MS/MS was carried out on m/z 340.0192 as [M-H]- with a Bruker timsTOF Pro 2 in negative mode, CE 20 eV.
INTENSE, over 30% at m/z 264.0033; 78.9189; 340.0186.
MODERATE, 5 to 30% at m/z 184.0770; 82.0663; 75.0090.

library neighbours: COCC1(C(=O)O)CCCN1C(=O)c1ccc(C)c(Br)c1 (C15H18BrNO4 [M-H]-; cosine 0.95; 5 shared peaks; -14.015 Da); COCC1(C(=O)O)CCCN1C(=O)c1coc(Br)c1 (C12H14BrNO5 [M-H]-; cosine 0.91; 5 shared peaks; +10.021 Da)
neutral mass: 341.0263
formula: C14H16BrNO4
fragments: 264.0033 C12H11BrNO-, 184.0770 C12H10NO-, 82.0663 C5H8N-, 78.9189 Br-
groups: carboxylic acid; amide; methoxy; benzene ring; pyrrolidine; aryl bromide
name: 1-(3-bromobenzoyl)-2-(methoxymethyl)pyrrolidine-2-carboxylic acid
smiles: COCC1(C(=O)O)CCCN1C(=O)c1cccc(Br)c1
